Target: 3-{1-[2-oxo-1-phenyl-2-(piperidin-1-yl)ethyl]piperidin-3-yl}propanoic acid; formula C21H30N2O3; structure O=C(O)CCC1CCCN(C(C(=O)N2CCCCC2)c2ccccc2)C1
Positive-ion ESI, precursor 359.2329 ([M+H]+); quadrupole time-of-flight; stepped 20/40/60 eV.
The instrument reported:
[246.1495,999] C15H20NO2+; [359.2333,594] C21H31N2O3+; [174.1283,322] C12H16N+; [91.0542,178] C7H7+; [106.0652,54] C7H8N+; [81.0699,35] C6H9+; [95.0858,35] C7H11+.
